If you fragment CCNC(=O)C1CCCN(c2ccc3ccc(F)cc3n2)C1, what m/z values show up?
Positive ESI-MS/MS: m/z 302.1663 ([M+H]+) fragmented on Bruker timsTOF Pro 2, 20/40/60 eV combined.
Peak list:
146.041:33 164.051:18 175.067:9 201.083:16 229.114:22 239.098:8 257.109:25 302.167:100
